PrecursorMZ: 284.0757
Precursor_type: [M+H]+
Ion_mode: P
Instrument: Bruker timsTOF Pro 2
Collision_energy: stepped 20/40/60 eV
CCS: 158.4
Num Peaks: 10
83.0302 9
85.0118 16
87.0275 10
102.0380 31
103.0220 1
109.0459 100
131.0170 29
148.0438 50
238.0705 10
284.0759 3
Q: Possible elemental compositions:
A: C11H8F3N5O (+1.2 ppm), C13H14FNO3S (+2.1 ppm), C13H17NO2S2 (-5.8 ppm); 33 CHNOPSFCl formulas within 10 ppm
Q: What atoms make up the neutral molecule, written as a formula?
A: C13H14FNO3S
Q: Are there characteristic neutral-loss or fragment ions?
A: 109.0459 = fluorobenzyl
Q: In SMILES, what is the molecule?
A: O=C(Cc1ccc(F)cc1)NC1(C(=O)O)CCSC1
